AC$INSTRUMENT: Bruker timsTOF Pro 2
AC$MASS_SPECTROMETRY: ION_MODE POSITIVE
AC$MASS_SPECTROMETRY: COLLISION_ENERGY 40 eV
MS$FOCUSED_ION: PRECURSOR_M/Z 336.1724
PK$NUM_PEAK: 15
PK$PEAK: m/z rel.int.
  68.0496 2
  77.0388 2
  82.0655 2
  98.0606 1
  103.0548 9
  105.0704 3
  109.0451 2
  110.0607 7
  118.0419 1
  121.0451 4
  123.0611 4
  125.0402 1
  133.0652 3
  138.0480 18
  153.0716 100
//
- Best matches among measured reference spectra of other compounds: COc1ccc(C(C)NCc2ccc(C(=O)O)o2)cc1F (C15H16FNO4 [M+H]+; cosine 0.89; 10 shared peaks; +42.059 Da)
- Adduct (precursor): [M+H]+
- Possible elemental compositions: C12H25F4N3OS (-1.0 ppm), C17H22FN3O3 (+1.8 ppm), C15H24F3N3S (+2.4 ppm), C16H27ClFNO3 (-3.7 ppm), C12H22F5N3O2 (+5.7 ppm); 36 CHNOPSFCl formulas within 10 ppm
- Neutral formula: C17H22FN3O3
- Formula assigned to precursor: C17H23FN3O3+
- Write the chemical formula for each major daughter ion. 153.0716 C9H10FO+; 121.0451 C8H6F+; 103.0548 C8H7+
- What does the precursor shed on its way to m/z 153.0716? C8H13N3O2
- Do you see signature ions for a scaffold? 109.0451 = fluorobenzyl
- Can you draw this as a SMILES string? COc1ccc(C(C)NC(=O)N(C)Cc2c(C)noc2C)cc1F
- So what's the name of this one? 3-[(3,5-dimethyl-1,2-oxazol-4-yl)methyl]-1-[1-(3-fluoro-4-methoxyphenyl)ethyl]-3-methylurea
